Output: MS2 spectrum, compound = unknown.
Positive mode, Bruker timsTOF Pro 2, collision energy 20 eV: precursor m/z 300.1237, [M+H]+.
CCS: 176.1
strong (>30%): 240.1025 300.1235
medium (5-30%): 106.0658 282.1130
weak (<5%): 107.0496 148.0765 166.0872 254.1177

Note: [M+H]+ assumed; M = 300.1237 - 1.0073 = 299.1164 Da.
My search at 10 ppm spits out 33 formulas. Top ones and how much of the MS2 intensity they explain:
C10H17N7O2S -0.1 ppm, 100%
C14H18FNO5 -1.6 ppm, 100%
C17H17NO4 +2.2 ppm, 100%
C12H18ClN5O2 +5.1 ppm, 100%
Candidate C17H17NO4 preferred (+2.2 ppm, RDBE 10); candidates such as C10H17N7O2S achieve the same coverage only with more heteroatom kinds.
Interpretation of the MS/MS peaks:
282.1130 C17H16NO3+, loss of water (H2O)
254.1177 C16H16NO2+, loss of formic acid (or H2O + CO) (CH2O2)
240.1025 C15H14NO2+, loss of acetic acid (C2H4O2)
107.0496 C7H7O+, loss of C10H11NO3; hydroxybenzyl
106.0658 C7H8N+, loss of C10H10O4
Which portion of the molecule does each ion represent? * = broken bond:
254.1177 *CCc1ccc(NC(=O)Cc2ccc(O)cc2)cc1
240.1025 *Cc1ccc(NC(=O)Cc2ccc(O)cc2)cc1
107.0496 *Cc1ccc(O)cc1
106.0658 *Cc1ccc(N*)cc1
ID: O=C(O)CCc1ccc(NC(=O)Cc2ccc(O)cc2)cc1  FORMULA: C17H17NO4
